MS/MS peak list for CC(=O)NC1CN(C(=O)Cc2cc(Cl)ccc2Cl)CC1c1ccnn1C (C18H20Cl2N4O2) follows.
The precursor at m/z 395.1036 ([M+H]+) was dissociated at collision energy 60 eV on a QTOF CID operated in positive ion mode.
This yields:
# m/z	relative abundance	annotation
94.066	8	C6H8N+
106.066	4	C7H8N+
107.061	5	C6H7N2+
109.077	18	C6H9N2+
121.077	14	C7H9N2+
122.085	13	C7H10N2+
123.000	9	C7H4Cl+
123.092	9	C7H11N2+
133.077	10	C8H9N2+
150.103	14	C8H12N3+
158.977	100	C7H5Cl2+
